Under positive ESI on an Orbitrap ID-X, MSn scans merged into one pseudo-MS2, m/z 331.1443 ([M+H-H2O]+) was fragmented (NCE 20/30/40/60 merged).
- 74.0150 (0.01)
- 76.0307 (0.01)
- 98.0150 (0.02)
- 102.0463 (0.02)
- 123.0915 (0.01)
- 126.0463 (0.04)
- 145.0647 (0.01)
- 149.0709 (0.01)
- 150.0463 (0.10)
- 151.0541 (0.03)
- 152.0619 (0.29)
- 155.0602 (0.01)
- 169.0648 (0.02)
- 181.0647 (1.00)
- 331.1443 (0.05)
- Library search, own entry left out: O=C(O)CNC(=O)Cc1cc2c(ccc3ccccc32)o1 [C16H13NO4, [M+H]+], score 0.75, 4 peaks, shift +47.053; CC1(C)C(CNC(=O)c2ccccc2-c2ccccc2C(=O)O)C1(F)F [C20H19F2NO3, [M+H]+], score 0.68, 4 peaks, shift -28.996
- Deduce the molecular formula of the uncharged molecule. C21H20N2O3
- Annotated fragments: 181.0647 C13H9O+; 152.0619 C12H8+; 150.0463 C12H6+
- Inferred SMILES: Cn1cccc1C(O)CNC(=O)C1c2ccccc2Oc2ccccc21
